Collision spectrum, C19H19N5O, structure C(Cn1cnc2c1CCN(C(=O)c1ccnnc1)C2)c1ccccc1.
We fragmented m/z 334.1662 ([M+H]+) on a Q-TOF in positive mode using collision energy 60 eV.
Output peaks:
77.040 40 C6H5+
79.056 35 C6H7+
80.038 3 C4H4N2+
80.050 3
81.046 2 C4H5N2+
95.061 3 C5H7N2+
103.055 39 C8H7+
105.071 100 C8H9+
109.040 3 C5H5N2O+
122.072 3 C6H8N3+
136.051 7 C6H6N3O+
Collision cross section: 182.5
